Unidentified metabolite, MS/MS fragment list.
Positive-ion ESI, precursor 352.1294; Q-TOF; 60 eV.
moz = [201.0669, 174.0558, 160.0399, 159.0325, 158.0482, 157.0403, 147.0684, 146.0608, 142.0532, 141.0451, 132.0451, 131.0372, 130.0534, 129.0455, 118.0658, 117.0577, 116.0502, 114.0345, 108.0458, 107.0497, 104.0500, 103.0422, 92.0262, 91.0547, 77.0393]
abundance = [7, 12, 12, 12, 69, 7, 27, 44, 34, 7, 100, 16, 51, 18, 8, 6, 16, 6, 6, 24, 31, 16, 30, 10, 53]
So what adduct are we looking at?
[M+H]+
What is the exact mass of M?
351.1219
Calculated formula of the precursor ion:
C19H18N3O4+
Assigned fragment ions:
158.0482 C9H6N2O+, 142.0532 C9H6N2+, 132.0451 C8H6NO+, 104.0500 C7H6N+, 77.0393 C6H5+
Fragment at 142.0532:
C9H6N2+
If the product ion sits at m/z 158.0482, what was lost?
C10H12NO3
Anything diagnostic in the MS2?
77.0393 = phenyl
Molecular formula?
C19H17N3O4
RDBE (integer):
13
Which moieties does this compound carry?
amide, methoxy, benzene ring
Can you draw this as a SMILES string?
COc1ccc(NC(=O)c2nn(-c3ccc(OC)cc3)ccc2=O)cc1
